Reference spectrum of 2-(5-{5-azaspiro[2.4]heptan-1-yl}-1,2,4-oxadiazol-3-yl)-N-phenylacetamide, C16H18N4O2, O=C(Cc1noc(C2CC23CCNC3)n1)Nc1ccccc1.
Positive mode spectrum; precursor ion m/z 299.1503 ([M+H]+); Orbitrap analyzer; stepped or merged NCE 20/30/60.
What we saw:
{55.0176, 29} {70.0650, 22}(C4H8N+) {94.0649, 100}(C6H8N+) {111.0551, 16}(C5H7N2O+) {176.0819, 15}(C9H10N3O+) {212.0819, 33}(C12H10N3O+) {230.0926, 56}(C12H12N3O2+) {299.1505, 64}(C16H19N4O2+)
